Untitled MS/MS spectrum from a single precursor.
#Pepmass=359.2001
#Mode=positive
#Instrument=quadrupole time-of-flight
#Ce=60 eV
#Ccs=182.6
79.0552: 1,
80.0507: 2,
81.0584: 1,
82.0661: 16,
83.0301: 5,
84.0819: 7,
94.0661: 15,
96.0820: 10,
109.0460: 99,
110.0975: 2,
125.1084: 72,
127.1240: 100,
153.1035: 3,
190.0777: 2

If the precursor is [M+H]+, then M = 359.2001 - 1.0073 = 358.1928 Da.
Accurate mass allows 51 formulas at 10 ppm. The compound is C18H23FN6O (+3.0 ppm, 10 rings plus double bonds).
Identify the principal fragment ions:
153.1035 C8H13N2O+, loss of C10H11FN4
127.1240 C7H15N2+, loss of C11H9FN4O
125.1084 C7H13N2+, loss of C11H11FN4O
109.0460 C7H6F+, loss of C11H18N6O; fluorobenzyl
96.0820 C6H10N+, loss of C12H14FN5O
84.0819 C5H10N+, loss of C13H14FN5O
82.0661 C5H8N+, loss of C13H16FN5O
Which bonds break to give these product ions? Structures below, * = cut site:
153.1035 *C(=O)N1CC2CN(C)CC2C1
127.1240 *N1CC2CN(C)CC2C1
125.1084 *N1CC2CN(C)CC2C1
109.0460 *Cc1cccc(F)c1
This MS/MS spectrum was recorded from N(Cc1ncn(Cc2cccc(F)c2)n1)C(=O)N1CC2CN(C)CC2C1, which has the formula C18H23FN6O.
